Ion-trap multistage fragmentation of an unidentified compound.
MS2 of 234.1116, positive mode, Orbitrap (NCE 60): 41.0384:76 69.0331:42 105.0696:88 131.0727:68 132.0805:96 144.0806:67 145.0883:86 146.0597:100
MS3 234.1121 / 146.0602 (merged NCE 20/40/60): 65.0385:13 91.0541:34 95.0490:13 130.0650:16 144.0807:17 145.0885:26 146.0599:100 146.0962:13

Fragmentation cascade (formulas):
C13H16NO3+, minus C4H8O2 gives C9H8NO+
- So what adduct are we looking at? [M+H]+
- Formula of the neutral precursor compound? C13H15NO3
- Any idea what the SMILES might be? Cc1ccc(N2CCC(C(=O)O)C2=O)cc1C
